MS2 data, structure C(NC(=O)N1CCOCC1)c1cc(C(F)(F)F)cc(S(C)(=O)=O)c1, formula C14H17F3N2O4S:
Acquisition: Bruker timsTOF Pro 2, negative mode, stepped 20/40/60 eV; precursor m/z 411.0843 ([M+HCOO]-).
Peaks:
- Large [above 30% of base peak]: 365.0800
- Medium [5-30%]: 160.0137 199.0253 223.0053 278.0116
Ion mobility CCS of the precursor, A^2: 186.6
